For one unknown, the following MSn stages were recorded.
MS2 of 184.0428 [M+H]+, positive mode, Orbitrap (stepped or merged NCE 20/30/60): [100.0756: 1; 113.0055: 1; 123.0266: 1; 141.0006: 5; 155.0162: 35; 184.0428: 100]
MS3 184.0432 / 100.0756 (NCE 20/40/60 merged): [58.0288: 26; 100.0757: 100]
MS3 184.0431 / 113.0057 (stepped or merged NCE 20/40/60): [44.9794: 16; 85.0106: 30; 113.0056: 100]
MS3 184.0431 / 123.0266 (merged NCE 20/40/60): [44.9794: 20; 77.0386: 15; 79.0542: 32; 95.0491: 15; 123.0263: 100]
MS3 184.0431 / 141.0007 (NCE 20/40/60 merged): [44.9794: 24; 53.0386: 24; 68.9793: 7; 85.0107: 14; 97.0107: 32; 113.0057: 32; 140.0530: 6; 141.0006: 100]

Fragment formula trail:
C8H10NO2S+, minus C3H5NO gives C5H5OS+
C8H10NO2S+, minus CH3NO2 gives C7H7S+
C8H10NO2S+, minus C2H5N gives C6H5O2S+
What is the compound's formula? C8H9NO2S
Which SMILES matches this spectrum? C1NCCc2sc(C(=O)O)cc21
